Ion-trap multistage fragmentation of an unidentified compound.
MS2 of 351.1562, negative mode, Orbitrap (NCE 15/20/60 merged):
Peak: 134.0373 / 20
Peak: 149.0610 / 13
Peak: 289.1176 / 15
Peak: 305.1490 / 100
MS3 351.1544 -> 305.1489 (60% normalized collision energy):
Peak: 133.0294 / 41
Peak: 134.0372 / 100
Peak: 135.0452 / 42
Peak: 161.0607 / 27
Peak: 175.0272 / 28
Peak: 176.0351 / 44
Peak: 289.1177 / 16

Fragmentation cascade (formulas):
C17H23N2O6- -(CH2O2)-> C16H21N2O4-
Adduct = [M+HCOO]-
Formula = C16H22N2O4
Class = Hydroxycinnamic acids and derivatives
Smiles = COc1cc(C=CC(=O)NCCCCNC(C)=O)ccc1O
